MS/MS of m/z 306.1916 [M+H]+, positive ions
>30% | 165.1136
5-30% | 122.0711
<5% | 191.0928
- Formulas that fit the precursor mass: C10H24ClN9 (0.0 ppm), C10H23F4N5O (+1.5 ppm), C14H27NO6 (+1.6 ppm), C15H23N5O2 (-2.8 ppm); 5 CHNOPSFCl formulas within 5 ppm
- What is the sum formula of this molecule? C15H23N5O2
- Looking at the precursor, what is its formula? C15H24N5O2+
- Can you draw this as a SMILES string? O=C(NC1CCC(O)CC1)N1CCN(c2cnccn2)CC1
- Instrument: Orbitrap ID-X
- CE: NCE 20
